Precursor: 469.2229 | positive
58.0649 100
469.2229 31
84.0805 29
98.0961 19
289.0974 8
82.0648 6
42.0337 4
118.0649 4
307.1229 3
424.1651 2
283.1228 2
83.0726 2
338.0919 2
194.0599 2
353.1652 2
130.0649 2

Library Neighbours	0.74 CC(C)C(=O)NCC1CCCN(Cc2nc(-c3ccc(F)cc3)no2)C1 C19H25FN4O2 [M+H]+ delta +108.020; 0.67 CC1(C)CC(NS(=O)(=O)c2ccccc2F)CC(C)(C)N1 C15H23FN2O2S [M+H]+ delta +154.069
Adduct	[M+H]+
Candidate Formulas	C28H28N4O3 (-1.1 ppm), C22H34Cl2N6O (-3.2 ppm), C23H37ClF3O2P (-3.3 ppm), C16H31F2N8O4P (-3.8 ppm), C12H31ClF2N10O5 (+4.4 ppm); 97 CHNOPSFCl formulas within 5 ppm
Formula	C28H28N4O3
Fragments	58.0649 C3H8N+, 42.0337 C2H4N+
Diagnostic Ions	58.0649 = dimethyliminium
Name	Ruboxistaurin
Smiles	CN(C)CC1CCn2cc(c3ccccc32)C2=C(C(=O)NC2=O)c2cn(c3ccccc23)CCO1
Instrument	Orbitrap ID-X
Collision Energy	NCE 20/45/60 merged
